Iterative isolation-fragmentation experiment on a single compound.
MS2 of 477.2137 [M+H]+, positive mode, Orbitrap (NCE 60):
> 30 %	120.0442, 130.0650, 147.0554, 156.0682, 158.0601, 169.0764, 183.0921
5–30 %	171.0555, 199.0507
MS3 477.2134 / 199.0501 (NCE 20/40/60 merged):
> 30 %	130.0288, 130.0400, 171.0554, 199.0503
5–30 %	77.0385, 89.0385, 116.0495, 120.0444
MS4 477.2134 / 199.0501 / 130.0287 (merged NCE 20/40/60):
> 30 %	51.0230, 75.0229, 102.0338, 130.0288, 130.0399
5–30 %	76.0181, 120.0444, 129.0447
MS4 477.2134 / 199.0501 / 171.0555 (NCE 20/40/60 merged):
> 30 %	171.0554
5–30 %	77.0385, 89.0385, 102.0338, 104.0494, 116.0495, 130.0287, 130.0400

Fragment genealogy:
C26H29N4O5+, minus C15H22N2O3 gives C11H7N2O2+, minus C3H3NO gives C8H4NO+
C26H29N4O5+, minus C15H22N2O3 gives C11H7N2O2+, minus CO gives C10H7N2O+
FORMULA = C26H28N4O5
SMILES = COC(=O)C(CC1(O)c2ccccc2N2C(=O)C(CC(C)C)NC21)n1cnc2ccccc2c1=O
